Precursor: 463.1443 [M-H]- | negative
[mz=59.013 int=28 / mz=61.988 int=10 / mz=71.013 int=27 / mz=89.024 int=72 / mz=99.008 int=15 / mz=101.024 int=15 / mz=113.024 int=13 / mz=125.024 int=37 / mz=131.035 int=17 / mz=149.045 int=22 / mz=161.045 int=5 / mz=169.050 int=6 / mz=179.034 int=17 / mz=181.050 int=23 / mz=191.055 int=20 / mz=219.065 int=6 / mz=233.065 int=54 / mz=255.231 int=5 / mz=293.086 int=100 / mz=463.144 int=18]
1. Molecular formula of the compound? C19H28O13
2. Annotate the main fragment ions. 293.086 C11H17O9-; 233.065 C9H13O7-; 125.024 C6H5O3-; 89.024 C3H5O3-; 59.013 C2H3O2-
3. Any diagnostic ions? 59.013 = acetate or sugar cross-ring ion
4. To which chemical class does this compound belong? Organic oxygen compounds > Organooxygen compounds > Carbohydrates and carbohydrate conjugates
5. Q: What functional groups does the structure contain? phenol; alcohol; methoxy; glycoside; benzene ring
6. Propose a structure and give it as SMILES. COc1cc(OC2OC(COC3OCC(O)(CO)C3O)C(O)C(O)C2O)cc(OC)c1O
7. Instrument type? Orbitrap ID-X
8. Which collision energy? 20% (normalized)
